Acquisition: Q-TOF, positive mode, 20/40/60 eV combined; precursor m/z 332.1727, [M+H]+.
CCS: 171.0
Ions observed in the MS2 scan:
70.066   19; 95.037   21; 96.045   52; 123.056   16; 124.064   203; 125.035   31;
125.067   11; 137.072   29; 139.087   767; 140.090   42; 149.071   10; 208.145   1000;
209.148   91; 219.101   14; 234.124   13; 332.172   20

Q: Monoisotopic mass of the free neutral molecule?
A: 331.1644
Q: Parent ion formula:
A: C16H22N5O3+
Q: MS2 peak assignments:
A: 208.145 C11H18N3O+, 139.087 C7H11N2O+, 125.035 C5H5N2O2+, 96.045 C5H6NO+
Q: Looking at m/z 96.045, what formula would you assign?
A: C5H6NO+
Q: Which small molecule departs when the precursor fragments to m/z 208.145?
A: C5H4N2O2
Q: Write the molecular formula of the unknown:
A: C16H21N5O3
Q: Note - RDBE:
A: 9
Q: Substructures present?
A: aniline nitrogen, urea, pyridine, pyrrolidine
Q: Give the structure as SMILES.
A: c1(NC(=O)N2CCC(Oc3cccnc3N(C)C)C2)nocc1C
